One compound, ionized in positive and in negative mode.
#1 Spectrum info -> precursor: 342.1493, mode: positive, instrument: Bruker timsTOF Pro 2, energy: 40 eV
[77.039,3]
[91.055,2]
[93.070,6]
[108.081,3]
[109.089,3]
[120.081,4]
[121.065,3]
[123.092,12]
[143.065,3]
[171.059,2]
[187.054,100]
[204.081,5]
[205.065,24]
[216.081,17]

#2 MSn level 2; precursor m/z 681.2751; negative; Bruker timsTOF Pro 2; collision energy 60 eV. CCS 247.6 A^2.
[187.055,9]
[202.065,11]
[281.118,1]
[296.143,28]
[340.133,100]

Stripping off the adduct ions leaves 341.1420 from 342.1493 as [M+H]+; 341.1412 from 681.2751 as [2M-H]-.
- Formula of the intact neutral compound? C15H23N3O4S
- Which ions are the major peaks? from the [2M-H]- precursor, 340.133 C15H22N3O4S-; 296.143 C14H22N3O2S-; 202.065 C7H12N3O2S-; 187.055 C7H11N2O2S-
- Name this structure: 6-{[1-methyl-2-(propan-2-yl)-1H-imidazol-4-yl]sulfonyl}-6-azaspiro[2.5]octane-1-carboxylic acid
- Connectivity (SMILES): CC(C)c1nc(S(=O)(=O)N2CCC3(CC2)CC3C(=O)O)cn1C
